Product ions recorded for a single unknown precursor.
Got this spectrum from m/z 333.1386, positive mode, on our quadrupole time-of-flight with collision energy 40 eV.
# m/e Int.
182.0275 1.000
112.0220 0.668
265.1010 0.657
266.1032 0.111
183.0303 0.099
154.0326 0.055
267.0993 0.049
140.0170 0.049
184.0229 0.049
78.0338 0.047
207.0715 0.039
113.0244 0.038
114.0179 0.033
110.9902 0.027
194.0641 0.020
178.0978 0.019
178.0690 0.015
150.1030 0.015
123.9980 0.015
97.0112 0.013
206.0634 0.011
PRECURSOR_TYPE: [M+H]+. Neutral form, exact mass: 332.1307. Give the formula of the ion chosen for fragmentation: C16H21N4O2S+. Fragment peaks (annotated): 265.1010 C13H17N2O2S+; 182.0275 C8H8NO2S+; 154.0326 C7H8NOS+; 140.0170 C6H6NOS+; 112.0220 C5H6NS+; 78.0338 C5H4N+. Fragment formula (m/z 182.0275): C8H8NO2S+. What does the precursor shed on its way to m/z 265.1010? C3H4N2. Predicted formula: C16H20N4O2S. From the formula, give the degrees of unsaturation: 9. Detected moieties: amide; pyrrolidine; thiophene; pyrazole. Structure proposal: CC(=O)NCc1ccc(C(=O)N2CCCC2Cn2cccn2)s1.
